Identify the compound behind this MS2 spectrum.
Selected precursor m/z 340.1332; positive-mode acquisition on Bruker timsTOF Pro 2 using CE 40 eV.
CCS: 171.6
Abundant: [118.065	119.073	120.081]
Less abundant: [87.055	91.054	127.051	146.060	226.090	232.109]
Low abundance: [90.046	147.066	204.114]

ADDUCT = [M+H]+
FORMULA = C15H21N3O4S
GROUPS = amide; aniline nitrogen; urea; benzene ring
SMILES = CC(C)S(=O)(=O)Cc1cccc(NCC(=O)N2CCNC2=O)c1
NAME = 1-[2-({3-[(propane-2-sulfonyl)methyl]phenyl}amino)acetyl]imidazolidin-2-one
